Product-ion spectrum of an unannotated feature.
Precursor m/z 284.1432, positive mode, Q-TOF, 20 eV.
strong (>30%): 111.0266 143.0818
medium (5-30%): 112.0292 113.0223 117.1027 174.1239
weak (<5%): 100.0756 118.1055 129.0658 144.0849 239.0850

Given [M+H]+, one obtains M = 284.1432 - 1.0073 = 283.1359 Da.
Within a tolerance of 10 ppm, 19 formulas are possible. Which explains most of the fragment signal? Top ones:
C13H21N3O2S +1.7 ppm, 95%
C10H22FN3O3S -2.4 ppm, 42%
C10H19F2N3O4 +5.5 ppm, 41%
C13H18FN3O3 +9.5 ppm, 43%
Peak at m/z 111.0266: consistent with C6H7S+ from C13H21N3O2S, impossible for C13H18FN3O3.
Assigned: C13H21N3O2S; ppm error +1.7; rings + double bonds 5.
Key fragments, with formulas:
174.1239 C7H16N3O2+, loss of C6H6S
143.0818 C6H11N2O2+, loss of C7H11NS
129.0658 C5H9N2O2+, loss of C8H13NS
117.1027 C5H13N2O+, loss of C8H9NOS
111.0266 C6H7S+, loss of C7H15N3O2
Interpreted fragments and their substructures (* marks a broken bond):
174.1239 *N(C)C(=O)NCCC(=O)N(C)C
143.0818 *C(=O)NCCC(=O)N(C)C
117.1027 *NCCC(=O)N(C)C
111.0266 *Cc1ccc(C)s1
Identity: N,N-dimethyl-3-({methyl[(5-methylthiophen-2-yl)methyl]carbamoyl}amino)propanamide, C13H21N3O2S, structure Cc1ccc(CN(C)C(=O)NCCC(=O)N(C)C)s1.
